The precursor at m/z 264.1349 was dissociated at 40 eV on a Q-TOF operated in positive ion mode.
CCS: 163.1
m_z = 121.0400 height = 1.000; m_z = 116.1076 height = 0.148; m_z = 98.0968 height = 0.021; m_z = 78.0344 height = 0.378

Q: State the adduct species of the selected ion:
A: [M+H]+
Q: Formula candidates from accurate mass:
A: C13H17N3O3 (+2.4 ppm), C11H19F2N3S (+3.2 ppm), C11H14FN7 (-7.0 ppm), C13H20ClF2N (+9.1 ppm); 11 CHNOPSFCl formulas within 10 ppm
Q: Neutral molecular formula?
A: C13H17N3O3
Q: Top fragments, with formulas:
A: 121.0400 C6H5N2O+; 116.1076 C6H14NO+; 78.0344 C5H4N+
Q: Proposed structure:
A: CC1(C)CN(C(=O)C(=O)Nc2ccccn2)CCO1
Q: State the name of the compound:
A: 2-(2,2-dimethylmorpholin-4-yl)-2-oxo-N-(pyridin-2-yl)acetamide
